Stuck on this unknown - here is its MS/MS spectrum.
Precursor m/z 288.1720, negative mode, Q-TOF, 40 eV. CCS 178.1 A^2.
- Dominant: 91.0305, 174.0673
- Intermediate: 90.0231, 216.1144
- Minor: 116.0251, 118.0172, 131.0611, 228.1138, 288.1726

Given [M-H]-, one obtains M = 288.1720 + 1.0073 = 289.1793 Da.
My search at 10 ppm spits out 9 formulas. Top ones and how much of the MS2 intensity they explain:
C16H23N3O2 +0.9 ppm, 100%
C14H28NO3P -4.9 ppm, 100%
C15H28ClNO2 -5.5 ppm, 97%
C14H22F3N3 +9.3 ppm, 94%
Coverage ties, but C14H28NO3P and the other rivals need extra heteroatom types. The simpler C16H23N3O2 is right (+0.9 ppm; RDBE 7).
So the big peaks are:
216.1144 C12H14N3O-, loss of C4H8O
174.0673 C9H8N3O-, loss of C7H14O
118.0172 C6H2N2O-, loss of C10H20NO
91.0305 C5H3N2-, loss of C11H19NO2
90.0231 C5H2N2-, loss of C11H20NO2
Final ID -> CCC1(CC)C(NC(=O)c2c[nH]c(C#N)c2)C(C)C1OC | C16H23N3O2
